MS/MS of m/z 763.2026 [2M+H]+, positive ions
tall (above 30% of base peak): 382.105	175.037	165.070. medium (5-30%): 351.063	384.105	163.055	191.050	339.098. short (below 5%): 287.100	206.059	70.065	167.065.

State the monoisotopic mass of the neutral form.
381.0970
Anyone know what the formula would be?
C14H18F3N3O4S
In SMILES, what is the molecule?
CNS(=O)(=O)C1CCN(C(=O)NCc2ccc(OC(F)(F)F)cc2)C1
Instrument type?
Bruker timsTOF Pro 2
Collision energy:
40 eV
CCS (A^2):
254.2
